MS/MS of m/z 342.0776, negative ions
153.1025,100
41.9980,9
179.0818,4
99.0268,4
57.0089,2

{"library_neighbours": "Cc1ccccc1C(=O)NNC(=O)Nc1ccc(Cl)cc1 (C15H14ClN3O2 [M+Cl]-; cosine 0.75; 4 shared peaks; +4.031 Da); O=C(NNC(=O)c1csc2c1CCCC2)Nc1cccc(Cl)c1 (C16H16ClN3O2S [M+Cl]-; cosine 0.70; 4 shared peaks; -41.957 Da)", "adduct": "[M+Cl]-", "formula": "C15H18ClN3O2", "precursor_ion": "C15H18Cl2N3O2-", "fragments": "179.0818 C9H11N2O2-, 41.9980 CNO-", "class": "Benzene and substituted derivatives / N-phenylureas", "smiles": "O=C(NNC(=O)C1C2CCCCC21)Nc1ccc(Cl)cc1", "instrument": "Orbitrap ID-X", "collision_energy": "NCE 60%"}
